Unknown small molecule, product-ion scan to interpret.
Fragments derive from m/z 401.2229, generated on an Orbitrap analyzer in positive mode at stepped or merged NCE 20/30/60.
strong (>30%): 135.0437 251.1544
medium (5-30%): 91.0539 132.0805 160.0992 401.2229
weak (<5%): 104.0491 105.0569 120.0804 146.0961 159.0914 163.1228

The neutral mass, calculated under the [M+H]+ assumption, is 401.2229 - 1.0073 = 400.2156 Da.
Q: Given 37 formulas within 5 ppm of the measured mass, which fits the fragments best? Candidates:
C18H30ClFN6O +0.6 ppm, 100%
C26H28N2O2 +1.4 ppm, 100%
C23H29FN2O3 -1.5 ppm, 100%
C16H26F2N8O2 +2.4 ppm, 100%
C20H30F2N2O4 -4.3 ppm, 100%
Tie-break: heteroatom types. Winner C26H28N2O2 (+1.4 ppm, RDBE 14); runner-up C23H29FN2O3 needs more element kinds.
Main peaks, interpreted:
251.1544 C17H19N2+, loss of C9H10O2
160.0992 C10H12N2+, loss of C16H17O2
135.0437 C8H7O2+, loss of C18H22N2; methylenedioxybenzyl or methoxybenzoyl
132.0805 C9H10N+, loss of C17H19NO2
91.0539 C7H7+, loss of C19H22N2O2; benzyl/tropylium
Each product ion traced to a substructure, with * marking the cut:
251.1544 *C(c1ccccc1)N1CCN(c2ccccc2)CC1
160.0992 *N1CCN(c2ccccc2)CC1
135.0437 *C(=O)c1ccc(OC)cc1
91.0539 *C(*)c1ccccc1
Record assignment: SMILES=COc1ccc(C(=O)CC(c2ccccc2)N2CCN(c3ccccc3)CC2)cc1; formula=C26H28N2O2
FYI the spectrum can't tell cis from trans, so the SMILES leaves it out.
